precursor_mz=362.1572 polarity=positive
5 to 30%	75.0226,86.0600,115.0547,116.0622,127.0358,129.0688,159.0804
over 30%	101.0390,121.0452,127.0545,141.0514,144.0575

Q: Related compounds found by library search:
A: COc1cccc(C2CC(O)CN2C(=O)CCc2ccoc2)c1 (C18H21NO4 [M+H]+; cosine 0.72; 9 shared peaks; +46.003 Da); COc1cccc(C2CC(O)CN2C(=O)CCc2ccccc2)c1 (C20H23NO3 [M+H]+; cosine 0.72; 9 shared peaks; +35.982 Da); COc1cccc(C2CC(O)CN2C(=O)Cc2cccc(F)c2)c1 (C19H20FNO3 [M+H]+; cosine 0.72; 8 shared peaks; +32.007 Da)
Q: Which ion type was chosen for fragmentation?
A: [M+H]+
Q: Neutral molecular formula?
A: C20H21F2NO3
Q: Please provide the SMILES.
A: COc1cccc(C2CC(O)CN2C(=O)CCc2cc(F)ccc2F)c1
Q: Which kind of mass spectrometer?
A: Bruker timsTOF Pro 2
Q: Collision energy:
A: 60 eV
Q: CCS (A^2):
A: 179.1
